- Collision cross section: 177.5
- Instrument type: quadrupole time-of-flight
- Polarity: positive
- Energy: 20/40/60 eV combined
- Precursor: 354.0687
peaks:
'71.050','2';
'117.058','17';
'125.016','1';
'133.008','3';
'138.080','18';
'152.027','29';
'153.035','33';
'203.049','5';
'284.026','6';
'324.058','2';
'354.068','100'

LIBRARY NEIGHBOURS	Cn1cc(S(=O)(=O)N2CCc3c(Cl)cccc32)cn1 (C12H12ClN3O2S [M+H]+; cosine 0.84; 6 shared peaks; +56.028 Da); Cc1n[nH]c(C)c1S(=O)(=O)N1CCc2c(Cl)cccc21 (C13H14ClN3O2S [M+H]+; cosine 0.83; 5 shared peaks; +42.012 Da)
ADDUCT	[M+H]+
NEUTRAL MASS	353.0601
FORMULA	C15H16ClN3O3S
RDBE	9
SMILES	O=S(=O)(c1cnn(C2CCOC2)c1)N1CCc2c(Cl)cccc21
